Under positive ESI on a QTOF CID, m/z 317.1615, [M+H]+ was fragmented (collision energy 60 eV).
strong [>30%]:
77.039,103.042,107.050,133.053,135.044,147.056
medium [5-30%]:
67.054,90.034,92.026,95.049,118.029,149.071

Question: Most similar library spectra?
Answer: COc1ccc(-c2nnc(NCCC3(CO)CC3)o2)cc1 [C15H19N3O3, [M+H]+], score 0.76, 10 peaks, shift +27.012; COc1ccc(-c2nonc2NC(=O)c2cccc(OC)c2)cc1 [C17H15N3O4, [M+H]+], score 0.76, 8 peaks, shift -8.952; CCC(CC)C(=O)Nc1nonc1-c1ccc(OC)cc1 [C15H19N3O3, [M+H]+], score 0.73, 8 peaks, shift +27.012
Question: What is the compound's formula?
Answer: C16H20N4O3
Question: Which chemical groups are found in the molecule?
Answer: amide; methoxy; benzene ring
Question: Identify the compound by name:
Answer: 2-{[5-(4-methoxyphenyl)-1,3,4-oxadiazol-2-yl]amino}-N-methylcyclopentane-1-carboxamide
Question: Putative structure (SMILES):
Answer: CNC(=O)C1CCCC1Nc1nnc(-c2ccc(OC)cc2)o1
